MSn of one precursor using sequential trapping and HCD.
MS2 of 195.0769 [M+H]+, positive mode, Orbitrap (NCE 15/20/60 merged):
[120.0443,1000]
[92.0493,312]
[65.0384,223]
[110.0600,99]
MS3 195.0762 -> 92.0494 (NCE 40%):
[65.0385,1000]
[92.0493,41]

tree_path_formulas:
C9H11N2O3+ -(C3H5NO3)-> C6H6N+
- Which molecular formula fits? C9H10N2O3
- Resolved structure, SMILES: Nc1ccc(C(=O)NCC(=O)O)cc1
- Compound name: 4-Aminohippuric acid
- In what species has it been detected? Daphnia magna
